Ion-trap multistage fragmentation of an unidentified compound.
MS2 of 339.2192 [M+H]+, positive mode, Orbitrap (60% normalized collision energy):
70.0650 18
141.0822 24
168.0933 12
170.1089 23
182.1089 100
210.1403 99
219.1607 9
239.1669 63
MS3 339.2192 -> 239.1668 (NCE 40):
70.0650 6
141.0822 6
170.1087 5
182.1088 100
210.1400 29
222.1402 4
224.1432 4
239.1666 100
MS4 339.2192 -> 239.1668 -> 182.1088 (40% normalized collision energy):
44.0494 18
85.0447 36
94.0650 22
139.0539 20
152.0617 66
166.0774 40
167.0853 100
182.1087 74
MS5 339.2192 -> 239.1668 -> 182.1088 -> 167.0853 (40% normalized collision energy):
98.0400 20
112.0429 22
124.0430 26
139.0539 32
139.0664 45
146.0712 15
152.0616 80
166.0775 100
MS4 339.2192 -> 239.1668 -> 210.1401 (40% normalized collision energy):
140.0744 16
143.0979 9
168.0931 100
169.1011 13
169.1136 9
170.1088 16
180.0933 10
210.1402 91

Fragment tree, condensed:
C17H28FN4O2+ -(C5H8O2)-> C12H20FN4+ -(C3H7N)-> C9H13FN3+ -(CH3)-> C8H10FN3+
C17H28FN4O2+ -(C5H8O2)-> C12H20FN4+ -(CH3N)-> C11H17FN3+
1. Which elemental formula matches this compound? C17H27FN4O2
2. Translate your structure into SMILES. CC(C)c1ncnc(N(C)CC2CN(C(=O)OC(C)(C)C)C2)c1F
